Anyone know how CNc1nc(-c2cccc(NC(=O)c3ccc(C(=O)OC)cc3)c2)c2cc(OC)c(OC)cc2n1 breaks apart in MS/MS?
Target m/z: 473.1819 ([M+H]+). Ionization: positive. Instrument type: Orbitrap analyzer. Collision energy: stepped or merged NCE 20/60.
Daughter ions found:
* 473.182 <1000> <C26H25N4O5+>
* 163.039 <635> <C9H7O3+>
* 193.097 <352>
* 178.074 <184>
* 280.109 <161> <C16H14N3O2+>
* 105.033 <146> <C7H5O+>
* 425.126 <110> <C24H17N4O4+>
* 457.153 <107> <C25H21N4O5+>
* 277.109 <104> <C16H13N4O+>
* 149.071 <71>
* 250.098 <68> <C15H12N3O+>
* 443.138 <62> <C24H19N4O5+>
* 429.158 <62> <C24H21N4O4+>
* 133.028 <55> <C8H5O2+>
* 177.066 <45>
* 135.044 <44> <C8H7O2+>
* 203.069 <40> <C10H9N3O2+>
* 397.132 <40>
* 279.101 <40>
* 265.109 <40> <C15H13N4O+>
